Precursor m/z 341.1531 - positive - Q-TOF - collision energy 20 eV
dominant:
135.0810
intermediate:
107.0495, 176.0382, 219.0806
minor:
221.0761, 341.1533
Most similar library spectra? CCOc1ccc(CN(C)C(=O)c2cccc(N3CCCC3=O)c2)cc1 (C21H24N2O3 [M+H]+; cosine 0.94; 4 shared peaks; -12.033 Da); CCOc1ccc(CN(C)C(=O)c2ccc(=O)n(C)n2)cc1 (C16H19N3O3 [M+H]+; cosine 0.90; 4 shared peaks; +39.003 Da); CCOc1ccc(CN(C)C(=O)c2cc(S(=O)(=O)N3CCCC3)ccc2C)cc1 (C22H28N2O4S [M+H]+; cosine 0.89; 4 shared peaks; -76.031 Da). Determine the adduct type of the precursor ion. [M+H]+. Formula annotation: C16H24N2O4S. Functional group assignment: sulfone; urea; benzene ring. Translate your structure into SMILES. CCOc1ccc(CN(C)C(=O)NCC2CCS(=O)(=O)C2)cc1.
